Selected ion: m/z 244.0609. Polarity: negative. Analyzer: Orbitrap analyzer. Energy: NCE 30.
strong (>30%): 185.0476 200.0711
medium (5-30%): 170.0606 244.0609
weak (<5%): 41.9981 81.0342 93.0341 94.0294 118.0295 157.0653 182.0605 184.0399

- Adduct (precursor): [M-H]-
- Anyone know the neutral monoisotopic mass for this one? 245.0688
- From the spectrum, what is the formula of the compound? C13H11NO4
- Inferred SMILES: COc1ccccc1-c1ccc(C(=O)O)c(=O)[nH]1
